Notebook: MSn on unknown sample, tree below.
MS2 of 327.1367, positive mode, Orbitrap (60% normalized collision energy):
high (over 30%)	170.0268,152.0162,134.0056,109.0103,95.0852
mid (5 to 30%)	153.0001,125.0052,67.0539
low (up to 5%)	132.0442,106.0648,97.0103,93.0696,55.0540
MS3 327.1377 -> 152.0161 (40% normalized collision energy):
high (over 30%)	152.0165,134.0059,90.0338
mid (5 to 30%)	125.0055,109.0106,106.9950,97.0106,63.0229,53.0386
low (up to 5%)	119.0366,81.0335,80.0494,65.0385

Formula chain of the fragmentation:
C15H23N2O4S+ -(C8H17NO3)-> C7H6NOS+
Q: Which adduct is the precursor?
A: [M+H]+
Q: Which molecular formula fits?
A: C15H22N2O4S
Q: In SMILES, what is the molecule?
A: O=S(N)(=O)c1ccccc1CNC(=O)C(O)C1CCCCC1
